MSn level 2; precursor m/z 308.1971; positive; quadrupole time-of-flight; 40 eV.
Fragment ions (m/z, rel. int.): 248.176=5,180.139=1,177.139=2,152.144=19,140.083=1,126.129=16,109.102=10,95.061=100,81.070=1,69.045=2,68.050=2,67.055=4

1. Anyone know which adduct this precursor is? [M+H]+
2. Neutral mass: 307.1896
3. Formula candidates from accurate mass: C16H25N3O3 (+0.8 ppm), C15H30ClNO3 (-5.2 ppm), C14H24F3N3O (+8.7 ppm), C12H21N9O (+9.5 ppm); 14 CHNOPSFCl formulas within 10 ppm
4. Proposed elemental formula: C16H25N3O3
5. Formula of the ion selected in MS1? C16H26N3O3+
6. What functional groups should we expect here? ester; amide; methoxy; pyrazole
7. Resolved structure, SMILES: CCC1CCC(NC(=O)C(C)n2cccn2)(C(=O)OC)CC1
